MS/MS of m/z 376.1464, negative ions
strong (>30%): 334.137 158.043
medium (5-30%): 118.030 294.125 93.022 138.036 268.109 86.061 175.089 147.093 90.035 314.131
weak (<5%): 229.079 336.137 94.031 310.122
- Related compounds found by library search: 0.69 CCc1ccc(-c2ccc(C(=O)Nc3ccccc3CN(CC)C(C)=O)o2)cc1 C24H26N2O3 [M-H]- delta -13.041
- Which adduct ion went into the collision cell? [M-H]-
- Based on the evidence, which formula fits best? C19H21F2N3O3
- Main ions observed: 334.137 C17H18F2N3O2-; 158.043 C7H6F2NO-; 118.030 C7H4NO-
- What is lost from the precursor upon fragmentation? C2H2O (ketene) to 334.137
- Molecular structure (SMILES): c1ccc(CN(CC)C(C)=O)c(NC(=O)c2ccnc(OCC(F)F)c2)c1
- MS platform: Bruker timsTOF Pro 2
- Collision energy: 40 eV
- CCS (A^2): 196.2
